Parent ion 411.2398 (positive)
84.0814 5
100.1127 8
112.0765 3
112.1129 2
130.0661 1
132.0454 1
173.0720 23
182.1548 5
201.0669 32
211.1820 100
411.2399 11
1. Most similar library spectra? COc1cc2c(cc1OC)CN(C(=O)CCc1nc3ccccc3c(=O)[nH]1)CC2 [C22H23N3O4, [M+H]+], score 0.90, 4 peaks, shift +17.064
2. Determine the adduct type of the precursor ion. [M+H]+
3. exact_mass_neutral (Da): 410.2318
4. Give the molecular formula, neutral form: C23H30N4O3
5. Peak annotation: 211.1820 C12H23N2O+, 201.0669 C11H9N2O2+, 182.1548 C11H20NO+, 173.0720 C10H9N2O+, 100.1127 C6H14N+
6. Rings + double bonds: 11
7. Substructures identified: amide, benzene ring, piperidine, pyrimidine
8. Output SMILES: O=C(CCc1nc2ccccc2c(=O)[nH]1)N1CCC(C(=O)N2CCCCCC2)CC1
9. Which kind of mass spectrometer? Bruker timsTOF Pro 2
10. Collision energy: 20/40/60 eV combined
11. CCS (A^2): 197.0
